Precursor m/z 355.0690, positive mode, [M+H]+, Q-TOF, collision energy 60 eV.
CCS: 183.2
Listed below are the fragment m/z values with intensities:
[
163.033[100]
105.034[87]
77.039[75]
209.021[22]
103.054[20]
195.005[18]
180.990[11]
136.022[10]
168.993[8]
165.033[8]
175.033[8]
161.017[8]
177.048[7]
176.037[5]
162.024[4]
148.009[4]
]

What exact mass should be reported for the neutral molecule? 354.0609. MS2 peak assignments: 209.021 C9H9N2S2+; 195.005 C8H7N2S2+; 180.990 C7H5N2S2+; 175.033 C9H7N2S+; 163.033 C8H7N2S+; 162.024 C8H6N2S+; 161.017 C8H5N2S+; 77.039 C6H5+. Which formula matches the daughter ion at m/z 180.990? C7H5N2S2+. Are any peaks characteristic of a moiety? 77.039 = phenyl. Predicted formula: C17H14N4OS2. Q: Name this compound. 2-[({5,6-dimethylthieno[2,3-d]pyrimidin-4-yl}sulfanyl)methyl]-5-phenyl-1,3,4-oxadiazole. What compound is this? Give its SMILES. Cc1sc2ncnc(SCc3nnc(-c4ccccc4)o3)c2c1C.
